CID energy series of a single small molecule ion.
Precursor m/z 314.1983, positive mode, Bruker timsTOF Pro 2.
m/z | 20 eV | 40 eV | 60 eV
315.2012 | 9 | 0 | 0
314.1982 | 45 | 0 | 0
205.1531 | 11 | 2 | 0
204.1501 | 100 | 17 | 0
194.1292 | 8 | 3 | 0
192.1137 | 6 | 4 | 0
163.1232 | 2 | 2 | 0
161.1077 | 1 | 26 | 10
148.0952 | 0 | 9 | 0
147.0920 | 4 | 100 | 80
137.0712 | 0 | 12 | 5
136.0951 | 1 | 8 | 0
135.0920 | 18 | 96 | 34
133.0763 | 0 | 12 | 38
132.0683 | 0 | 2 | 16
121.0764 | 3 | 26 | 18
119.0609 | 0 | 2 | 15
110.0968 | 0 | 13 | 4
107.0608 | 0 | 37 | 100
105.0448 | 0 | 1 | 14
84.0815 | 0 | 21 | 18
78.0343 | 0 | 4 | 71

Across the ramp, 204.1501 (C12H18N3+) is the base peak at the low end and 107.0608 (C6H7N2+) at the high end.
Ion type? [M+H]+. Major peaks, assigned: 204.1501 C12H18N3+; 161.1077 C10H13N2+; 147.0920 C9H11N2+; 137.0712 C7H9N2O+; 135.0920 C8H11N2+; 133.0763 C8H9N2+; 132.0683 C8H8N2+; 121.0764 C7H9N2+. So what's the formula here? C17H23N5O. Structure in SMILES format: c1(C(C)N2CCCN(c3ccccn3)CC2)nc(C)cc(O)n1.
